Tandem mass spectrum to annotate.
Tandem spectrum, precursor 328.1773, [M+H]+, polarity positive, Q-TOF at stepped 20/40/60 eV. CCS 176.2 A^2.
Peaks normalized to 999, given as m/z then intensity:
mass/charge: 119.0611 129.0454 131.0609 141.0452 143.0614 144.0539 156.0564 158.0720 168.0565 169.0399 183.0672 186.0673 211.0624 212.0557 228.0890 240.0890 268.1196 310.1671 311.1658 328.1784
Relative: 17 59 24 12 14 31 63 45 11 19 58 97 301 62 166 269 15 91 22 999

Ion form [M+H]+; neutral M computed as 328.1773 - 1.0073 = 327.1700.
Within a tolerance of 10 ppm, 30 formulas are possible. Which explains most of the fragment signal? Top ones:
C9H23ClFN9O +0.6 ppm, 67%
C17H21N5O2 +1.5 ppm, 89%
C9H25N7O4S +3.5 ppm, 76%
Scoring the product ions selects C17H21N5O2 (mass error +1.5 ppm, RDBE 10).
Fragment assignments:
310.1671 C17H20N5O+, loss of water (H2O)
240.0890 C12H10N5O+, loss of C5H12O
228.0890 C11H10N5O+, loss of C6H12O
211.0624 C11H7N4O+, loss of C6H15NO
183.0672 C10H7N4+, loss of C7H15NO2
Substructure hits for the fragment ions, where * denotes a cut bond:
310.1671 *CC(CNc1nc2c(cnn2-c2ccccc2)c(=O)[nH]1)C(C)C
240.0890 *CNc1nc2c(cnn2-c2ccccc2)c(=O)[nH]1
228.0890 *Nc1nc2c(cnn2-c2ccccc2)c(=O)[nH]1
211.0624 *c1nc2c(cnn2-c2ccccc2)c(=O)[nH]1
Structure: CC(C)C(CO)CNc1nc2c(cnn2-c2ccccc2)c(=O)[nH]1 (C17H21N5O2).
